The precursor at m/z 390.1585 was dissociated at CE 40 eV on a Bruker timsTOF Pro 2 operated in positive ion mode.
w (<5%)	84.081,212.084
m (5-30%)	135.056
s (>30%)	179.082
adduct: [M+H]+
neutral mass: 389.1506
fragments: 179.082 C9H11N2O2+; 135.056 C7H7N2O+; 84.081 C5H10N+
formula: C20H24ClN3O3
rdbe: 10
groups: amide; benzene ring; piperidine; pyrazole; aryl chloride
smiles: c1ccc(Cl)c(OC2CCN(C(=O)c3n[nH]c4c3CC(C)OC4C)CC2)c1
